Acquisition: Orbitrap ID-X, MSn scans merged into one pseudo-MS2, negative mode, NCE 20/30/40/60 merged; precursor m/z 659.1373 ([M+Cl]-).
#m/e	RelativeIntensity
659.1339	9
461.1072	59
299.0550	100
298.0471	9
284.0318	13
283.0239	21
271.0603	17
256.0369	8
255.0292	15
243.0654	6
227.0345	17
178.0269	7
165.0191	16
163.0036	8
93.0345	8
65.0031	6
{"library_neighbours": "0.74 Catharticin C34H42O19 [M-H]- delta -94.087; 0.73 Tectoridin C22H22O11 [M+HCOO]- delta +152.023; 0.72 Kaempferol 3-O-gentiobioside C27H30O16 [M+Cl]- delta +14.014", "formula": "C28H32O16", "rdbe": "13", "class": "Phenylpropanoids and polyketides > Flavonoids > Flavonoid glycosides", "np_class": "Shikimates and Phenylpropanoids > Flavonoids", "smiles": "COc1cc(O)c2c(=O)c(OC3OC(CO)C(O)C(O)C3O)c(-c3ccc(OC4OC(CO)C(O)C(O)C4O)cc3)oc2c1", "name": "Complanatuside"}
